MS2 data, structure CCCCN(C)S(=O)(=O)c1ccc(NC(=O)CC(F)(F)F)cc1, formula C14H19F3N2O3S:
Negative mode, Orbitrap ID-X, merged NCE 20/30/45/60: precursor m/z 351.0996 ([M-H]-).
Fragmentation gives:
351.100 (100), 287.087 (7), 267.080 (11), 211.018 (4), 181.991 (6), 108.990 (4), 92.050 (7), 41.998 (22)
